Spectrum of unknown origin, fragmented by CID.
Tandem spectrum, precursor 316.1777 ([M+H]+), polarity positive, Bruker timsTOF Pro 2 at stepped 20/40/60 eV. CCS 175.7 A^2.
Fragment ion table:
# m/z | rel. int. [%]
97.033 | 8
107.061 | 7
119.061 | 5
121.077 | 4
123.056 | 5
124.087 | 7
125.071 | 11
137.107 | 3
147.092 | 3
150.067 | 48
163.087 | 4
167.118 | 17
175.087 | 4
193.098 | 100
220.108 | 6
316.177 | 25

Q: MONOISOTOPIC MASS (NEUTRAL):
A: 315.1695
Q: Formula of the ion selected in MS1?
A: C16H22N5O2+
Q: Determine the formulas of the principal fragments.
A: 193.098 C10H13N2O2+; 167.118 C9H15N2O+; 150.067 C7H8N3O+; 125.071 C6H9N2O+; 124.087 C6H10N3+
Q: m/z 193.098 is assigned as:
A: C10H13N2O2+
Q: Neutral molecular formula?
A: C16H21N5O2
Q: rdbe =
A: 9
Q: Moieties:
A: amide, imidazole
Q: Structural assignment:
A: CCn1ccnc1C1OCCC1C(=O)Nc1cc(C)c(C)nn1
Q: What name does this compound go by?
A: (2R,3R)-N-(5,6-dimethylpyridazin-3-yl)-2-(1-ethyl-1H-imidazol-2-yl)oxolane-3-carboxamide
